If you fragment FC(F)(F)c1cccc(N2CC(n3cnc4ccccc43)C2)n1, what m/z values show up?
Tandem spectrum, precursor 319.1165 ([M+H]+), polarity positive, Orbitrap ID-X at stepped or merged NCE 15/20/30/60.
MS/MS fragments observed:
mz,intensity
144.0255,10
164.0317,39
191.0427,18
201.0634,100
319.1164,72
